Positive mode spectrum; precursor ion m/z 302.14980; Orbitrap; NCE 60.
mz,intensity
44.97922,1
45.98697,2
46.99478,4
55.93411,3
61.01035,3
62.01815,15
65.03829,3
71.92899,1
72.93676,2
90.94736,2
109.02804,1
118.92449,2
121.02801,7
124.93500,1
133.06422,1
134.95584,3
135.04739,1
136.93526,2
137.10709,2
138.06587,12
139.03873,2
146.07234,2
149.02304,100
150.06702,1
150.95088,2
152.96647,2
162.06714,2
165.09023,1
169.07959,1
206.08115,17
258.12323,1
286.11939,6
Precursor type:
[M+H]+
Determine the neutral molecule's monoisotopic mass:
301.1426
Based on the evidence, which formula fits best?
C16H19N3O3
What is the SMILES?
O1COc2ccc(C(=O)NC(C)Cn3nc(C)cc3C)cc21
